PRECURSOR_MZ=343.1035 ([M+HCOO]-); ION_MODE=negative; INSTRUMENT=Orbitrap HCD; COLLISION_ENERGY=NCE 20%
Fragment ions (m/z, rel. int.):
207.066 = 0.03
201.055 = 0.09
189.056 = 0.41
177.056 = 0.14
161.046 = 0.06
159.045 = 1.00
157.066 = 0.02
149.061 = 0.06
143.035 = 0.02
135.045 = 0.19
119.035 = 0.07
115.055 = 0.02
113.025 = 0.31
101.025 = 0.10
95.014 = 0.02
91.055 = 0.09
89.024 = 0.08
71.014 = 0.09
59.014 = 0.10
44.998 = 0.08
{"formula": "C14H18O7", "class": "Organic oxygen compounds > Organooxygen compounds > Carbohydrates and carbohydrate conjugates", "smiles": "O=C(Cc1ccccc1)OC1C(O)OC(CO)C(O)C1O"}
